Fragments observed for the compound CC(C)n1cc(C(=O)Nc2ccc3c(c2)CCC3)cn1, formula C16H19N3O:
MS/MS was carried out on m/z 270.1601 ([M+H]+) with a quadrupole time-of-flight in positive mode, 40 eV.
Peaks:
up to 5%:
106.066	132.082	184.077	228.113
5 to 30%:
137.072	134.098
over 30%:
95.025
CCS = 170.3
